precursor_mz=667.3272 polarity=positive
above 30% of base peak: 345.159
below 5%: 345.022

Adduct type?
[2M+Na]+
Which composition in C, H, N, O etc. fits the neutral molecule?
C20H22N2O2
Instrument:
Bruker timsTOF Pro 2
Which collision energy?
20 eV
Collision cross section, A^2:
262.3
